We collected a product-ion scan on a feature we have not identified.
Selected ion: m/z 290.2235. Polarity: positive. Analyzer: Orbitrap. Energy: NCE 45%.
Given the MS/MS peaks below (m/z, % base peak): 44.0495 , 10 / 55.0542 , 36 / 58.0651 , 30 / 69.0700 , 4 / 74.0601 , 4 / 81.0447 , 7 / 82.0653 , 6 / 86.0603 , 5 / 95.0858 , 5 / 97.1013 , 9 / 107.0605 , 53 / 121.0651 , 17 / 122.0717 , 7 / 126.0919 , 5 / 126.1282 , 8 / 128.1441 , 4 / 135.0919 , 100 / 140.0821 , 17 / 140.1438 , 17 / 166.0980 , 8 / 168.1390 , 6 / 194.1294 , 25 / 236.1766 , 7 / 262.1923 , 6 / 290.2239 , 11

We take [M+H]+, so the intact neutral weighs 290.2235 - 1.0073 = 289.2162 Da.
For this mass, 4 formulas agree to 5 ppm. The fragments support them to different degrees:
C14H28FN3O2 -1.1 ppm, 38%
C17H27N3O +2.8 ppm, 100%
C15H32NO2P -2.9 ppm, 38%
The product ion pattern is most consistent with C17H27N3O (mass error +2.8 ppm, RDBE 6).
Assigned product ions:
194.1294 C10H16N3O+, loss of C7H12
140.1438 C9H18N+, loss of C8H10N2O
140.0821 C6H10N3O+, loss of C11H18
135.0919 C8H11N2+, loss of C9H17NO
107.0605 C6H7N2+, loss of C11H21NO
58.0651 C3H8N+, loss of C14H20N2O
55.0542 C4H7+, loss of C13H21N3O
Confirmed: CN(CC1CCCCC1)C(=O)Cn1cc(C2CCC2)cn1 (C17H27N3O).
